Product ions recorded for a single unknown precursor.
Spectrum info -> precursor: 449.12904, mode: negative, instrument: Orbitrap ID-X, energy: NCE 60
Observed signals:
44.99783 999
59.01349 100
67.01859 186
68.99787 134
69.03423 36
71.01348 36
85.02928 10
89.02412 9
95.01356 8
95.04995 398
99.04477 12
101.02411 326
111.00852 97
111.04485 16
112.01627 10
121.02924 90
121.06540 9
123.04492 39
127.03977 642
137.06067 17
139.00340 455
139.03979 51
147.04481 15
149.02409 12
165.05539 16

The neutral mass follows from [M+HCOO]- as 449.12904 - 44.9982 = 404.1308 Da.
How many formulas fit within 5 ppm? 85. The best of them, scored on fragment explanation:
C23H26Cl2O2 -0.4 ppm, 100%
C14H16N10O5 +0.8 ppm, 100%
C17H24O11 -2.5 ppm, 100%
Candidate C17H24O11 preferred (-2.5 ppm, RDBE 6); candidates such as C23H26Cl2O2 achieve the same coverage only with more heteroatom kinds.
Formulas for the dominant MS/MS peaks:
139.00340 C6H3O4-, loss of C12H22O9
127.03977 C6H7O3-, loss of C12H18O10
111.00852 C5H3O3-, loss of C13H22O10
101.02411 C4H5O3-, loss of C14H20O10
95.04995 C6H7O-, loss of C12H18O12
68.99787 C3HO2-, loss of C15H24O11
67.01859 C4H3O-, loss of C14H22O12
59.01349 C2H3O2-, loss of C16H22O11; acetate or sugar cross-ring ion
44.99783 CHO2-, loss of C17H24O11
Parts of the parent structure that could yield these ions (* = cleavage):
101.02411 *OC=C(*)C(=O)OC
67.01859 *C(=O)CC(*)C
59.01349 *C(=O)OC
Structure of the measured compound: Hastatoside, C17H24O11, COC(=O)C1=COC(OC2OC(CO)C(O)C(O)C2O)C2C(C)CC(=O)C12O.
A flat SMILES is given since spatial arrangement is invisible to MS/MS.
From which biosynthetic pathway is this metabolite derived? Terpenoids > Monoterpenoids
